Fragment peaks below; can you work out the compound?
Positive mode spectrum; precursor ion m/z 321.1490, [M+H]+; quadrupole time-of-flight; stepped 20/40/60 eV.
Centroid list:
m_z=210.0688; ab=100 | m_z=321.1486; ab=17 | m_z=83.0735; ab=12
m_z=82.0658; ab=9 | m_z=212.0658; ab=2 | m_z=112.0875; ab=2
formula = C16H21ClN4O
rdbe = 8
groups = tertiary amine, benzene ring, pyrrolidine, aryl chloride
smiles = CCc1nnc(CN2CCC(Oc3ccccc3Cl)C2)n1C
